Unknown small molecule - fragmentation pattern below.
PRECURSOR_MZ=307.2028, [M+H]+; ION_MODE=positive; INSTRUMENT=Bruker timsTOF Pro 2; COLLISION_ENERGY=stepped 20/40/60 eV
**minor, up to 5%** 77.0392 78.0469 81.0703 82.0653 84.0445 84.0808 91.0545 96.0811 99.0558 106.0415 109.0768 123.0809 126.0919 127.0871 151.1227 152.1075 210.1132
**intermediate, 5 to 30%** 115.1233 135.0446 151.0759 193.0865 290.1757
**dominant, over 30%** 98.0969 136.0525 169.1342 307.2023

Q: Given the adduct [M+H]+, what is the neutral mass? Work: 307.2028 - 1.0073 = 306.1955 Da.
15 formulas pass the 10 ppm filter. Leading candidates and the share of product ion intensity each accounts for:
C17H26N2O3 +3.9 ppm, 99%
C12H27ClN6O +6.7 ppm, 84%
C11H27N6O2P +7.2 ppm, 83%
C10H23FN8O2 +8.9 ppm, 80%
Taking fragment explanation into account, C17H26N2O3 ranks highest (+3.9 ppm; RDBE 6).
Given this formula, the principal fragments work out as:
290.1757 C17H24NO3+, loss of ammonia (H3N)
193.0865 C11H13O3+, loss of C6H14N2
169.1342 C9H17N2O+, loss of C8H10O2
136.0525 C8H8O2+, loss of C9H19N2O
135.0446 C8H7O2+, loss of C9H20N2O
115.1233 C6H15N2+, loss of C11H12O3
98.0969 C6H12N+, loss of C11H15NO3
Annotation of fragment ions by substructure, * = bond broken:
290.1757 *C1CCN(C(=O)CCOc2ccc(C)cc2OC)C(C)C1
193.0865 *C(=O)CCOc1ccc(C)cc1OC
169.1342 *CCC(=O)N1CCC(N)CC1C
136.0525 *Oc1ccc(C)cc1OC
We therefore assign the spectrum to COc1cc(C)ccc1OCCC(=O)N1CCC(N)CC1C, a compound of formula C17H26N2O3.
